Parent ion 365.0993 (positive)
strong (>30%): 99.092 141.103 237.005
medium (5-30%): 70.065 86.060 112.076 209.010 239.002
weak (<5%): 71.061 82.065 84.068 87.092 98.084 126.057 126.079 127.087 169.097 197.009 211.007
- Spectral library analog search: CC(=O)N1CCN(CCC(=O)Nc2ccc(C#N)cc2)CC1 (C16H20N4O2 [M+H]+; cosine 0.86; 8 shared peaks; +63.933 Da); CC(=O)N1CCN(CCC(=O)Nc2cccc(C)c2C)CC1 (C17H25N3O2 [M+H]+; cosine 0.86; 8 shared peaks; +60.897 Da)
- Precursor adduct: [M+H]+
- Anyone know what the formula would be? C14H16ClF3N4O2
- Annotated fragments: 237.005 C8H5ClF3N2O+, 141.103 C7H13N2O+, 112.076 C6H10NO+, 99.092 C5H11N2+, 86.060 C4H8NO+
- Which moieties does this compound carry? amide, tertiary amine, pyridine, piperazine, trifluoromethyl, aryl chloride
- Structure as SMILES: CC(=O)N1CCN(CC(=O)Nc2ncc(C(F)(F)F)cc2Cl)CC1
- MS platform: Bruker timsTOF Pro 2
- CE: 40 eV
- CCS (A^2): 185.2
